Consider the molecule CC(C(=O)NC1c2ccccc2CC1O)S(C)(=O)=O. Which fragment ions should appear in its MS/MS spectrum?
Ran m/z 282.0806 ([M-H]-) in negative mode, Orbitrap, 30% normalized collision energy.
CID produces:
large [30-100%]: m/z 78.985 [CH3O2S-], 107.017 [C3H7O2S-], 146.061 [C9H8NO-], 174.055 [C10H8NO2-]
medium [5-30%]: m/z 41.998 [CNO-]
small [0-5%]: m/z 63.962 [O2S-], 156.045 [C10H6NO-]
